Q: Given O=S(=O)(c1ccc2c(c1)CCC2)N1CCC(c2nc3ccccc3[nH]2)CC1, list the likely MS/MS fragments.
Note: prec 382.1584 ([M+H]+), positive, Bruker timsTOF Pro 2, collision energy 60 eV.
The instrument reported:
peak_mz & rel. int. & ion \\
82.0650 & 7 & C5H8N+ \\
91.0542 & 8 & C7H7+ \\
115.0544 & 18 & C9H7+ \\
117.0700 & 19 & C9H9+ \\
119.0606 & 19 & C7H7N2+ \\
132.0685 & 11 & C8H8N2+ \\
145.0764 & 100 & C9H9N2+ \\
159.0917 & 13 & C10H11N2+ \\
CCS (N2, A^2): 193.5
